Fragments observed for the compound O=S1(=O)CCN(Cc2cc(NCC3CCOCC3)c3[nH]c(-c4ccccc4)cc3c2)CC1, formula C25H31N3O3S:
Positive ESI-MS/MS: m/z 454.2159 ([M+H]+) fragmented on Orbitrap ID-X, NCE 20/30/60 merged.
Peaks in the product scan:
mz,intensity
319.180,100
279.149,4
233.108,7
222.115,13
221.107,36
208.112,6
206.097,21
99.080,7
97.065,10
79.054,5
69.070,11
67.054,11
